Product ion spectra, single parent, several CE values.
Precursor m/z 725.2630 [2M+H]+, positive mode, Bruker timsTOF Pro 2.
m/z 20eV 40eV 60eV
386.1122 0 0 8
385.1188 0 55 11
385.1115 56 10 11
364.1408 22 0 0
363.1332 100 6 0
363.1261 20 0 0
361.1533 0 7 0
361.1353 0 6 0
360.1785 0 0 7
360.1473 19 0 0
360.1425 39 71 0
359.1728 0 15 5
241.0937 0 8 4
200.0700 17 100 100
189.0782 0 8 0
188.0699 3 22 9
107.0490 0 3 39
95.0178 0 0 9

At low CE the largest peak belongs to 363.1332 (C21H19N2O4+); by high CE, 200.0700 (C12H10NO2+) is largest.
Question: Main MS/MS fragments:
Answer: 363.1332 C21H19N2O4+; 200.0700 C12H10NO2+; 188.0699 C11H10NO2+; 107.0490 C7H7O+
Question: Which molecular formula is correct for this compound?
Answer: C21H18N2O4
Question: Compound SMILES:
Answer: O=C(Nc1ccc(CNC(=O)C2Cc3ccccc3O2)cc1)c1ccco1
